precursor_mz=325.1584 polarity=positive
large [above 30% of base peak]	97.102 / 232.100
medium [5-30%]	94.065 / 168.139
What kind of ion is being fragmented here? [M+H]+
Exact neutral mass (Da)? 324.1508
What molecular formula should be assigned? C16H24N2O3S
Rings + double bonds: 6
Tentative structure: C1(C(=O)NCCS(=O)(=O)Nc2ccccc2)CCCC(C)C1
Instrument: Bruker timsTOF Pro 2
Which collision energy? stepped 20/40/60 eV
CCS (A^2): 193.5
